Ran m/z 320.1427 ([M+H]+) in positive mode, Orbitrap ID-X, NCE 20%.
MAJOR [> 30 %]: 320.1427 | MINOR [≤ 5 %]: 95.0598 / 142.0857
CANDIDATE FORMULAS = C16H21N3O2S (-0.1 ppm), C24H17N (-2.1 ppm), C11H21F4N3OS (+4.0 ppm); 22 CHNOPSFCl formulas within 5 ppm
FORMULA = C16H21N3O2S
SMILES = C(C)(C)(C)c1ccc(S(=O)(=O)N2CCc3nc[nH]c3C2)cc1
